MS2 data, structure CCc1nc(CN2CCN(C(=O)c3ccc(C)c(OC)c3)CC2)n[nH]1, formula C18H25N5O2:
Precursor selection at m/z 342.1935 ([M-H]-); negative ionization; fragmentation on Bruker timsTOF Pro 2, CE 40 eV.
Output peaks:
S (above 30% of base peak): m/z 342.191 [C18H24N5O2-]	233.130 [C13H17N2O2-]	217.098 [C12H13N2O2-]	164.071 [C9H10NO2-]	162.056 [C9H8NO2-]	109.064 [C7H9O-]
M (5-30%): m/z 217.091	215.084 [C12H11N2O2-]	201.066	190.087 [C11H12NO2-]	137.058	136.089 [C7H10N3-]	136.086	121.066 [C8H9O-]
CCS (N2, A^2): 215.3
